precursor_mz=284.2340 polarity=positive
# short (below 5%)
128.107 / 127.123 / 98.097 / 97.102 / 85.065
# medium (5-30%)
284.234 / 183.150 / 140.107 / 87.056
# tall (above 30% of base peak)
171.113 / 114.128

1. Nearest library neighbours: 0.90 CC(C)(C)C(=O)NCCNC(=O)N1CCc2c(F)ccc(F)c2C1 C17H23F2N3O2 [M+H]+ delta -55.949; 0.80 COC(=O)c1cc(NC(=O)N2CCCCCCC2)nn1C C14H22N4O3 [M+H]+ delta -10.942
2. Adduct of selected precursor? [M+H]+
3. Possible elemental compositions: C15H29N3O2 (+2.6 ppm), C8H26FN9O (+8.1 ppm)
4. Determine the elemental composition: C15H29N3O2
5. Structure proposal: CC(C)(C)C(=O)NCCNC(=O)N1CCC(C)C(C)C1
6. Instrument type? Bruker timsTOF Pro 2
7. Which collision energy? 20 eV
